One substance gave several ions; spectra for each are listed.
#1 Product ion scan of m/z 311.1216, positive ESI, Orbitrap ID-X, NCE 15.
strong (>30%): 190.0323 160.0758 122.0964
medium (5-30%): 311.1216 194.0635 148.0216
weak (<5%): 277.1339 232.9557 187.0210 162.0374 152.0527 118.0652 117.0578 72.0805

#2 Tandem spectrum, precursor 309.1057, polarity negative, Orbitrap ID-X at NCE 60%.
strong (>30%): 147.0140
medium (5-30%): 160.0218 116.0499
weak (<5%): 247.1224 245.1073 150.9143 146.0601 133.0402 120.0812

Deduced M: 310.1143 from 311.1216 as [M+H]+; 310.1130 from 309.1057 as [M-H]-.
Give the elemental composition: C18H18N2OS. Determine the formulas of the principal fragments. from the [M-H]- precursor, 160.0218 C9H6NS-; 147.0140 C8H5NS-; 116.0499 C8H6N-. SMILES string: Cc1cc(C)cc(NC(=O)CSc2c[nH]c3ccccc23)c1.
